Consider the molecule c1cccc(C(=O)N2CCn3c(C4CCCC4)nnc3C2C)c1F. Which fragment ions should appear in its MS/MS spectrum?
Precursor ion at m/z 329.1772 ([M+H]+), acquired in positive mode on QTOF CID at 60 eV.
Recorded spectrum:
74.016 [3] | 75.023 [6] | 95.030 [42] | 96.056 [18] | 96.081 [3] | 108.057 [4] | 109.064 [7] | 122.072 [14] | 123.025 [100] | 135.080 [8] | 136.088 [4] | 164.119 [79] | 191.130 [39]
CCS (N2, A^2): 179.2
